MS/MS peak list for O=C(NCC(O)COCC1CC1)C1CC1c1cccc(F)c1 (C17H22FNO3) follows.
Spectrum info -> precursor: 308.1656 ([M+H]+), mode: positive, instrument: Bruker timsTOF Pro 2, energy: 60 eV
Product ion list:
BIG PEAKS:
109.045	115.055	125.039	133.045	135.061	145.045
SMALL PEAKS:
83.029	92.071	99.023	162.048	163.056	173.050
Collision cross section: 176.7
